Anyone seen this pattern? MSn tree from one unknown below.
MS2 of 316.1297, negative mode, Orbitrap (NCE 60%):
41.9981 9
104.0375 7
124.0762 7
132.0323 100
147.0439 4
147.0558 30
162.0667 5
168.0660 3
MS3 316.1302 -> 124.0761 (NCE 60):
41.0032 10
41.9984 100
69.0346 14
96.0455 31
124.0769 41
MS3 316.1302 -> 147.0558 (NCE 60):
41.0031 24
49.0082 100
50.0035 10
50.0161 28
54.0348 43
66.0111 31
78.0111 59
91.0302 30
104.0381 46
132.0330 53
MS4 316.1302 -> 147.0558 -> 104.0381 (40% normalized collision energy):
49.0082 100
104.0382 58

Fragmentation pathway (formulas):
C16H18N3O4- -(C9H8N2O3)-> C7H10NO-
C16H18N3O4- -(C8H11NO3)-> C8H7N2O- -(C2H3O)-> C6H4N2-
Question: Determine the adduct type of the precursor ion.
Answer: [M-H]-
Question: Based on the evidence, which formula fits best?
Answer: C16H19N3O4
Question: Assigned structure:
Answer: Cn1cc(C(=O)NC2CCC(C(=O)O)CC2)c(-c2ccco2)n1
